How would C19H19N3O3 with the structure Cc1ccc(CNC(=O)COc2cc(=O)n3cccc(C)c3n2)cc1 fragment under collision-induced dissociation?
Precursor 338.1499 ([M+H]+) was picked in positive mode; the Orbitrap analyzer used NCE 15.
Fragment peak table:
m/z | Abundance
105.070 | 487
177.066 | 40
189.066 | 46
217.061 | 472
234.087 | 26
246.087 | 185
321.123 | 48
338.149 | 999
